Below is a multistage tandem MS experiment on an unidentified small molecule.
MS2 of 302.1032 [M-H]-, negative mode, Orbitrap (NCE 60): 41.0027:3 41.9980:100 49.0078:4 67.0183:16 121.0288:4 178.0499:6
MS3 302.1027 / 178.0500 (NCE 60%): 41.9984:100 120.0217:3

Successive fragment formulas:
C16H16NO5-, minus C7H8O2 gives C9H8NO3-
Q: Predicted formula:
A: C16H17NO5
Q: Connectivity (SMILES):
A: COC(=O)c1ccc(C(=O)NCCC(O)c2ccco2)cc1
